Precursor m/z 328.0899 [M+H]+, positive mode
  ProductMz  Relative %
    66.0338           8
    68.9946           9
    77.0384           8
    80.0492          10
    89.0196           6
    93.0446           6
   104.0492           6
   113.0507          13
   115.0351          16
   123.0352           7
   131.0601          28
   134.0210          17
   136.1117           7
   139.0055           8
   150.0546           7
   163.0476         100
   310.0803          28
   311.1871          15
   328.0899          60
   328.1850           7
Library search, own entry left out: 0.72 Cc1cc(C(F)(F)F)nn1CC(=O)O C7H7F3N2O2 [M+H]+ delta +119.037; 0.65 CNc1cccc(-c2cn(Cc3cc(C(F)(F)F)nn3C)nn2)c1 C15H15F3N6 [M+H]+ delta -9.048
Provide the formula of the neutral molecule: C14H12F3N3O3
The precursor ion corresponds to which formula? C14H13F3N3O3+
Can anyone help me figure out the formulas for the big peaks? 310.0803 C14H11F3N3O2+; 163.0476 C6H6F3N2+; 134.0210 C5H3F3N+
Output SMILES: Cc1cc(C(F)(F)F)nn1CC(=O)Nc1ccc2c(c1)OCO2
Identified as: N-(1,3-benzodioxol-5-yl)-2-[5-methyl-3-(trifluoromethyl)-1H-pyrazol-1-yl]acetamide
Which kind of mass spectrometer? Orbitrap ID-X, MSn scans merged into one pseudo-MS2
Which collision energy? NCE 20/30/40/60 merged
